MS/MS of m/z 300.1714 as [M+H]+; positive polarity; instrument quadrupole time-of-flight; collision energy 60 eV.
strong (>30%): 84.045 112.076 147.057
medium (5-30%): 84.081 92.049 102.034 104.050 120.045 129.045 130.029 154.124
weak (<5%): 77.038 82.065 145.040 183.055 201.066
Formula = C17H21N3O2
Smiles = CC(C)N(C(=O)CCn1cnc2ccccc2c1=O)C1CC1
